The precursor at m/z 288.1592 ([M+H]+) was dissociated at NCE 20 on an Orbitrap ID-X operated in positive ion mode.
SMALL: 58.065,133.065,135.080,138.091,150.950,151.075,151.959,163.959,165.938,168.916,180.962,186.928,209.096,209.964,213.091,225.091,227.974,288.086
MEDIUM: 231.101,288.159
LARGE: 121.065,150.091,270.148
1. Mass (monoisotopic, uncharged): 287.1521
2. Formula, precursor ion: C17H22NO3+
3. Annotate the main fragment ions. 270.148 C17H20NO2+, 150.091 C9H12NO+, 121.065 C8H9O+
4. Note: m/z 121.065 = C8H9O+
5. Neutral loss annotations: H2O (water) to 270.148
6. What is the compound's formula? C17H21NO3
7. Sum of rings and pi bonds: 8
8. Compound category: Phenethylamines
9. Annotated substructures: phenol, alcohol, secondary amine, benzene ring
10. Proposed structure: CC(NCCc1ccc(O)cc1)C(O)c1ccc(O)cc1
11. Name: ritodrine
